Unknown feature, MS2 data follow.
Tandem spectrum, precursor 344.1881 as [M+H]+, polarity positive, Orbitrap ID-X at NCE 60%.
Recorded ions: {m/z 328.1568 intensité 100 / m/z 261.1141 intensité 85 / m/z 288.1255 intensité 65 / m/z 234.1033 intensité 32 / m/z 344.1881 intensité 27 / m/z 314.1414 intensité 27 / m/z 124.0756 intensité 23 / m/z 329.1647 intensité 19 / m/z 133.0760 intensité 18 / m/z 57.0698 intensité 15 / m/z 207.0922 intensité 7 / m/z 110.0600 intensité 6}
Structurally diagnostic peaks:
57.0698 = butyl cation
Formula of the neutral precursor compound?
C21H21N5
Compound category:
Organoheterocyclic compounds > Diazanaphthalenes > Benzodiazines
Predicted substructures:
benzene ring; pyridine; imidazole
Elucidated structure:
Cc1cccc(-c2[nH]c(C(C)(C)C)nc2-c2ccc3nccnc3c2)n1
